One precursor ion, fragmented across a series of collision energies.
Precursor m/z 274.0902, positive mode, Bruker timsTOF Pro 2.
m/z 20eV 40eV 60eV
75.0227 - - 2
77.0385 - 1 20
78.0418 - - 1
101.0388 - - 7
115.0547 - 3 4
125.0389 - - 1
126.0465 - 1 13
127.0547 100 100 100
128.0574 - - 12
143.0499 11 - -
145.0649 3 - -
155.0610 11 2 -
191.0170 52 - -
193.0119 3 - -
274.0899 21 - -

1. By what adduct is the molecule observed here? [M+H-H2O]+
2. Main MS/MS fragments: 191.0170 C10H7O2S+, 127.0547 C10H7+, 126.0465 C10H6+, 77.0385 C6H5+
3. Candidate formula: C15H17NO3S
4. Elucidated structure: O=S(=O)(NCC1(O)CCC1)c1cccc2ccccc12
